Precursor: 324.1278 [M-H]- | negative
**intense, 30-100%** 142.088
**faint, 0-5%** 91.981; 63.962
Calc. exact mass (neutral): 325.1348
Formulas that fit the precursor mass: C16H23NO4S (+0.9 ppm), C9H23N7O2S2 (-1.2 ppm), C16H20FNO5 (+7.8 ppm), C12H25ClN3O3P (+8.8 ppm); 37 CHNOPSFCl formulas within 10 ppm
What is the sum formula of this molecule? C16H23NO4S
Annotated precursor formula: C16H22NO4S-
Which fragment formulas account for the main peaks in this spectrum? 142.088 C7H12NO2-
rdbe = 6
Detected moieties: carboxylic acid, sulfonamide, benzene ring, piperidine
Output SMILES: CCc1ccc(CS(=O)(=O)N2CCCC(CC(=O)O)C2)cc1
MS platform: Bruker timsTOF Pro 2
Which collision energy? 40 eV
CCS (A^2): 177.7
